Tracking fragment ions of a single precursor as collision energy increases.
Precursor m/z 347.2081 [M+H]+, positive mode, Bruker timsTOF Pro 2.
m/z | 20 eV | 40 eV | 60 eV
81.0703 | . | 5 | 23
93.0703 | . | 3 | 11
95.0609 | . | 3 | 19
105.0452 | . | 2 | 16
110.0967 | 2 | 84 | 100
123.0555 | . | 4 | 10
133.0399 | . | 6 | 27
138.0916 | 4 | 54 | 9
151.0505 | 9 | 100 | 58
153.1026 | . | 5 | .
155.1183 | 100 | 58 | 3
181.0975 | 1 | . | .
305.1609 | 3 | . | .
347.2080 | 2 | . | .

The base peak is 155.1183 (C8H15N2O+) when the collision energy is low and 110.0967 (C7H12N+) when it is high.
1. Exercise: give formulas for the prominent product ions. 155.1183 C8H15N2O+; 151.0505 C7H7N2O2+; 138.0916 C8H12NO+; 133.0399 C7H5N2O+; 123.0555 C6H7N2O+; 110.0967 C7H12N+; 105.0452 C6H5N2+; 95.0609 C5H7N2+
2. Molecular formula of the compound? C18H26N4O3
3. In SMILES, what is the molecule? Cc1cnc(OC(C)C)c(NC(=O)N2CC3CCCC3(C(N)=O)C2)c1
4. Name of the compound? rac-(3aR,6aR)-N2-[5-methyl-2-(propan-2-yloxy)pyridin-3-yl]-octahydrocyclopenta[c]pyrrole-2,3a-dicarboxamide
